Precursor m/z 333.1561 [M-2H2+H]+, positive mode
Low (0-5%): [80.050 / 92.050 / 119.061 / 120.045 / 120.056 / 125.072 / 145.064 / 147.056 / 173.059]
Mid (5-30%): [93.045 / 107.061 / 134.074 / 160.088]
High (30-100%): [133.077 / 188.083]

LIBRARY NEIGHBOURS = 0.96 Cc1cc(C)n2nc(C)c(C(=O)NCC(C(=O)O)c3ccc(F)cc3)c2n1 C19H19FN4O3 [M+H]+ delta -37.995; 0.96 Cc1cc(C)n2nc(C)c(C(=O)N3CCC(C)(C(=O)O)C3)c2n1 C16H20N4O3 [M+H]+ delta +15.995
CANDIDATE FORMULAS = C16H24N4O4 (+1.1 ppm), C15H28O8 (+5.1 ppm), C15H27F2N2O2P (+6.8 ppm), C13H28N4O4S (-8.9 ppm), C11H22F2N8O2 (-9.7 ppm); 29 CHNOPSFCl formulas within 10 ppm
FORMULA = C16H24N4O4
FRAGMENTS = 188.083 C10H10N3O+, 160.088 C9H10N3+, 133.077 C8H9N2+, 107.061 C6H7N2+, 93.045 C5H5N2+, 92.050 C6H6N+
RDBE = 7
GROUPS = alcohol, urea, morpholine, pyrimidine
SMILES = CC1(C)CN(C(=O)NCc2ncc3c(n2)CCOC3)CC(CO)O1
INSTRUMENT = Bruker timsTOF Pro 2
COLLISION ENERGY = 60 eV
CCS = 177.3
